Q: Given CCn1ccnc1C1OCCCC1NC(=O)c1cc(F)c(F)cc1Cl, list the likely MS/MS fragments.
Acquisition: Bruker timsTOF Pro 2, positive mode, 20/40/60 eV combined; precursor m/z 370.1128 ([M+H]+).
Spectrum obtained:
strong (>30%): 174.977 [C7H2ClF2O+] 179.119 370.114 [C17H19ClF2N3O2+]
medium (5-30%): 82.053 [C4H6N2+] 109.076 [C6H9N2+] 110.084 [C6H10N2+] 137.072 146.981 [C6H2ClF2+] 151.087 352.103 [C17H17ClF2N3O+]
weak (<5%): 81.046 97.077 [C5H9N2+] 123.056 123.092 [C7H11N2+] 149.108 285.061
CCS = 180.6
